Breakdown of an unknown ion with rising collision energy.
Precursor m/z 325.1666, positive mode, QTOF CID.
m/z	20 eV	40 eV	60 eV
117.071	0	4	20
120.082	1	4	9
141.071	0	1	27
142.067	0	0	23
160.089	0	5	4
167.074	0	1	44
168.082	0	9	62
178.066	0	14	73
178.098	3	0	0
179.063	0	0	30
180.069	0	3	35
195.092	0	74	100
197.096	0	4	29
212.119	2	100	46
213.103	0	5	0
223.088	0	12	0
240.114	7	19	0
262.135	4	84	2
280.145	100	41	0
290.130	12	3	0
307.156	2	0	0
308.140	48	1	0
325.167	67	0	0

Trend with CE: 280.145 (C17H18N3O+) dominant early, 195.092 (C13H11N2+) dominant late.
adduct: [M+H]+
fragments: 308.140 C18H18N3O2+; 290.130 C18H16N3O+; 280.145 C17H18N3O+; 262.135 C17H16N3+; 240.114 C14H14N3O+; 223.088 C14H11N2O+; 212.119 C13H14N3+; 195.092 C13H11N2+
formula: C18H20N4O2
smiles: Cc1ccccc1C(N)C(=O)Nc1ccc(NC(=O)C2CC2)nc1
